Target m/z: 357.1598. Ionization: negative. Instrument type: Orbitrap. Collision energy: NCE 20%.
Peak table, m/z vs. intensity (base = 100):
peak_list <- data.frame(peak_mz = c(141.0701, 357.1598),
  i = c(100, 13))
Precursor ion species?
[M-H]-
Formula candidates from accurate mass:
C13H28F2N4OS2 (-0.5 ppm), C18H22F4N2O (+0.7 ppm), C10H27ClN8O2S (+1.3 ppm), C23H22N2O2 (-2.9 ppm), C17H27ClN2O4 (+3.2 ppm); 31 CHNOPSFCl formulas within 5 ppm
Molecular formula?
C23H22N2O2
SMILES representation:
O=C(Cc1cccc2ccccc12)Nc1cccc(N2CCCCC2=O)c1
